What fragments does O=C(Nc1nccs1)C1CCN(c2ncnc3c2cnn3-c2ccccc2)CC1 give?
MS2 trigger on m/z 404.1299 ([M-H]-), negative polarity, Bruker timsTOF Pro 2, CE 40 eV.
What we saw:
peakList = {65.0151: 3, 99.0028: 91, 117.0455: 4, 210.0785: 100, 276.1245: 7, 304.1220: 70, 346.1438: 44, 404.1308: 17}
CCS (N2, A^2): 205.6
